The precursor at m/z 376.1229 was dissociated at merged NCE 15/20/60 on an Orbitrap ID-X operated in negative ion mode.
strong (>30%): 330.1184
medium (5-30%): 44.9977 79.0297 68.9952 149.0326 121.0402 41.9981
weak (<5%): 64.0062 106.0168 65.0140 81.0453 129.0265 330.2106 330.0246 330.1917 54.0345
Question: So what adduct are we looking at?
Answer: [M+HCOO]-
Question: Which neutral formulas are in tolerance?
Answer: C16H15F2N5O (+0.7 ppm), C9H23FN5O3PS (+1.1 ppm), C13H16F3N5O2 (-2.8 ppm), C10H25N3O5S2 (+3.4 ppm), C15H20ClF2N3O (-4.8 ppm); 27 CHNOPSFCl formulas within 5 ppm
Question: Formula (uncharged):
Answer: C13H16F3N5O2
Question: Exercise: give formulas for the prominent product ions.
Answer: 330.1184 C13H15F3N5O2-; 149.0326 C5H4F3N2-; 121.0402 C6H5N2O-; 79.0297 C4H3N2-; 68.9952 CF3-; 64.0062 C3N2-; 41.9981 CNO-
Question: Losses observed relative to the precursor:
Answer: CH2O2 (formic acid from the adduct) to 330.1184
Question: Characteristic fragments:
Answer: 41.9981 = cyanate
Question: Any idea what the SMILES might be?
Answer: n1(C)nc(C(F)(F)F)cc1CNC(=O)C(OC)c1cnn(C)c1
